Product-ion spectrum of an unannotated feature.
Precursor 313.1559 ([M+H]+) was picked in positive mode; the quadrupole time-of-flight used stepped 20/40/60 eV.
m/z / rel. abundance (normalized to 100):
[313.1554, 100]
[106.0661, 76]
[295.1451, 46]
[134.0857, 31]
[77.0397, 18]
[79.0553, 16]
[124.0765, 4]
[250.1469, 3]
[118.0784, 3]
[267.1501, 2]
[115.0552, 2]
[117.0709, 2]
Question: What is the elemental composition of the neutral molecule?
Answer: C18H20N2O3
Question: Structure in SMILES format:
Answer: Cc1cc(C)nc(C(=O)Nc2ccc(C(C)(C)C(=O)O)cc2)c1
Question: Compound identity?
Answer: 2-[4-(4,6-dimethylpyridine-2-amido)phenyl]-2-methylpropanoic acid
